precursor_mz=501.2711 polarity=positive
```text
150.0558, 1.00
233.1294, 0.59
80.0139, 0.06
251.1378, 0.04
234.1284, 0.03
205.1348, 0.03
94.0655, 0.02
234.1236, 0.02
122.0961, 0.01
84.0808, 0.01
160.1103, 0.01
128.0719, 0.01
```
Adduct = [2M+H]+
Formula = C13H18N2O3
Fragments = 251.1378 C13H19N2O3+; 233.1294 C13H17N2O2+; 150.0558 C8H8NO2+; 80.0139 C4H2NO+
Smiles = C1(C)(O)CCN(C(=O)c2onc3c2CCCC3)C1
Instrument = Bruker timsTOF Pro 2
Collision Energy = 60 eV
Ccs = 219.6
